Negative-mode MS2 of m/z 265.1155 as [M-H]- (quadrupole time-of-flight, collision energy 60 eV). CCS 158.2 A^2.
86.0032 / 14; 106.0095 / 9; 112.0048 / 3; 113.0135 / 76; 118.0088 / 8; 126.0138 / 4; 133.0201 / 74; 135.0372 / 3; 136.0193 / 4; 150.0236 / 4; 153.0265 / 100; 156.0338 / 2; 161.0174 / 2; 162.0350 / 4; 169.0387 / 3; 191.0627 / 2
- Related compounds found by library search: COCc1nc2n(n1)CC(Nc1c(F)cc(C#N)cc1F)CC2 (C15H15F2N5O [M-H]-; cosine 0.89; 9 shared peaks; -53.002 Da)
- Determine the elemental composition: C14H16F2N2O
- Formula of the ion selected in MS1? C14H15F2N2O-
- Propose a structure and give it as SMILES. CC1(CO)CCCC1Nc1c(F)cc(C#N)cc1F
